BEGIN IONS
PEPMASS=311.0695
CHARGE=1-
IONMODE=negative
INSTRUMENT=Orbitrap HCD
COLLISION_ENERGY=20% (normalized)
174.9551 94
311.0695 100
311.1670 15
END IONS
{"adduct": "[M-H]-", "neutral_mass": "312.0778", "formula": "C16H13ClN4O"}
